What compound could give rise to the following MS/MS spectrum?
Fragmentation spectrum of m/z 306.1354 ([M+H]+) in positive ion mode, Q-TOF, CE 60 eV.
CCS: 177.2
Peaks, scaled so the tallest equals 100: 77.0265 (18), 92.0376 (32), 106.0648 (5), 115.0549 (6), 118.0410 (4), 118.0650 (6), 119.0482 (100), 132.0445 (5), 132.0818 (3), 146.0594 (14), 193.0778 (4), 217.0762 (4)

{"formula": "C17H15N5O", "smiles": "C=CCN(C(=O)c1ccnc(-n2cncn2)c1)c1ccccc1"}
